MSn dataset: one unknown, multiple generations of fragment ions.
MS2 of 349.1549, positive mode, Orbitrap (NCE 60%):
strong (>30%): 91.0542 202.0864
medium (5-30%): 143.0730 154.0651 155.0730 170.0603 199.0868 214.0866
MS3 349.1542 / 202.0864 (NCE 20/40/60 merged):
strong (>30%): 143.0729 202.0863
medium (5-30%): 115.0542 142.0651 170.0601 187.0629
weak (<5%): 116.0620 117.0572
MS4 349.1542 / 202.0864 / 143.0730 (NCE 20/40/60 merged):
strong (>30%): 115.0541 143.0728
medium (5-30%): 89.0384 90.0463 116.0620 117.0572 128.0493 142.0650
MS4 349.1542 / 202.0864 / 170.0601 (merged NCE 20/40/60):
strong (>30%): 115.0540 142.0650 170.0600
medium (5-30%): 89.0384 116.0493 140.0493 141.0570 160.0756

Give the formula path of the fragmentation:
C21H21N2O3+, minus C9H9NO gives C12H12NO2+, minus C2H3O2 gives C10H9N+
C21H21N2O3+, minus C9H9NO gives C12H12NO2+, minus CH4O gives C11H8NO+
ADDUCT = [M+H]+
FORMULA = C21H20N2O3
SMILES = COC(=O)c1ccc2[nH]c3c(c2c1)CCN(C(=O)Cc1ccccc1)C3
